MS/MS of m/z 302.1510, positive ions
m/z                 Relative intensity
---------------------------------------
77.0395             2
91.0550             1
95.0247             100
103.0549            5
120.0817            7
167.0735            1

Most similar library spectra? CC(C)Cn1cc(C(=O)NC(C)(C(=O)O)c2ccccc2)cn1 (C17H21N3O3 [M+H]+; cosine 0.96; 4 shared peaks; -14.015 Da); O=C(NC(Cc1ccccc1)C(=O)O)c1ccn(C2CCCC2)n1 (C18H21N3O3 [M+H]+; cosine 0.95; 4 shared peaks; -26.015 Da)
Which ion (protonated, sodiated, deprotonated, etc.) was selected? [M+H]+
Candidate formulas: C8H21ClFN7O2 (+2.6 ppm), C16H19N3O3 (+3.6 ppm), C8H24ClN7OS (-4.8 ppm), C12H25ClFNO4 (-6.3 ppm); 30 CHNOPSFCl formulas within 10 ppm
Q: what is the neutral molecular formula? C16H19N3O3
Neutral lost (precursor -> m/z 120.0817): C8H10N2O3
Functional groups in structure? carboxylic acid; amide; benzene ring; pyrazole
SMILES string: CCCn1nccc1C(=O)Nc1cccc(C(C)C(=O)O)c1
MS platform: Bruker timsTOF Pro 2
Collision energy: 60 eV
